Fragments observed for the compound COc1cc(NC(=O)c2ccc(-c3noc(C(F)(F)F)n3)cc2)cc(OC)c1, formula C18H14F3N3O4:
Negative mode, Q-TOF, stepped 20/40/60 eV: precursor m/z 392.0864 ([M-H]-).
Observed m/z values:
# ABUNDANT, 30-100%
136.9967 [C3F3N2O-] 392.0858 [C18H13F3N3O4-]
# LESS ABUNDANT, 5-30%
116.0376 [C7H4N2-] 142.0407 [C8H4N3-] 213.0281 [C9H4F3N2O-] 265.0493 280.0726 [C15H10N3O3-]
# LOW ABUNDANCE, 0-5%
249.0543
